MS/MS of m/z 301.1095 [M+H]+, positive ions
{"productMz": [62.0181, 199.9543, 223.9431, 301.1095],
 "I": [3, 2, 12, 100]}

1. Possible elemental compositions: C16H17N2O2P (-1.8 ppm), C12H22F2O2S2 (-2.3 ppm), C17H17ClN2O (-2.4 ppm), C18H12N4O (+3.7 ppm); 20 CHNOPSFCl formulas within 5 ppm
2. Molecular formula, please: C17H17ClN2O
3. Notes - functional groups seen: amide, benzene ring, pyridine, aryl chloride
4. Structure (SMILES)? O=C(Cc1ccc(Cl)cc1)NCc1cncc(C2CC2)c1
5. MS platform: Orbitrap ID-X
6. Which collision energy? 20% (normalized)
